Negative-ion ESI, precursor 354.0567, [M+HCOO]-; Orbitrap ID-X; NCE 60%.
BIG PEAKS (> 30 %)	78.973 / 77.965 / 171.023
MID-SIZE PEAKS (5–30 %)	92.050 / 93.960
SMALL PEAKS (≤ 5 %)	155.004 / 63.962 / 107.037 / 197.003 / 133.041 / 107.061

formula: C13H12FN3O3S
precursor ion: C14H13FN3O5S-
class: Benzenesulfonamides
smiles: NS(=O)(=O)c1ccc(NC(=O)Nc2ccc(F)cc2)cc1
